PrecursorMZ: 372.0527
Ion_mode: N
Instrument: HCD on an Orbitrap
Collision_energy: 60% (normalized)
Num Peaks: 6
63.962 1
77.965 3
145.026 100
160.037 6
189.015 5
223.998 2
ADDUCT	[M-H]-
FORMULA	C16H14F3NO4S
SMILES	O=C(O)C(Cc1ccccc1)NS(=O)(=O)c1ccccc1C(F)(F)F
